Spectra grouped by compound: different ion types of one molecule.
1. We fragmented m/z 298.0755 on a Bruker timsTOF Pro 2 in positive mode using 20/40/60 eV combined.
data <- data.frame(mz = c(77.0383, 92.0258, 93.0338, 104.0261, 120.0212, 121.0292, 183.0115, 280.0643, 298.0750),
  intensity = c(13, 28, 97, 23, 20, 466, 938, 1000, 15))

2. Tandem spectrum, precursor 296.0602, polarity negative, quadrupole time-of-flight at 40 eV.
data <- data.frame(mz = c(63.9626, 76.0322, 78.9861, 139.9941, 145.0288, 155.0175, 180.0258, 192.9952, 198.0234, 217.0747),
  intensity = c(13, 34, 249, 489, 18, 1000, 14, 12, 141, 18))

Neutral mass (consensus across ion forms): 297.0682 from 298.0755 as [M+H]+, 297.0675 from 296.0602 as [M-H]-
FORMULA: C13H15NO5S
FRAGMENTS: from the [M-H]- precursor, 198.0234 C8H8NO3S-; 155.0175 C7H7O2S-; 139.9941 C6H4O2S-; 78.9861 CH3O2S-; 76.0322 C6H4-
SMILES: c1cc(C(=O)NCC2(C(=O)O)CC2)ccc1S(C)(=O)=O
NAME: 1-{[(4-methanesulfonylphenyl)formamido]methyl}cyclopropane-1-carboxylic acid
